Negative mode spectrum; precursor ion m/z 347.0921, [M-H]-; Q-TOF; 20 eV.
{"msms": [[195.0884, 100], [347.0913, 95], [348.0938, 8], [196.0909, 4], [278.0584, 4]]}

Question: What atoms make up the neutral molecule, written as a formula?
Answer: C16H17ClN4O3
Question: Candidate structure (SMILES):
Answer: O=C(Cc1ccc(Cl)cc1)NC1CC(C(=O)O)CC1n1ccnn1
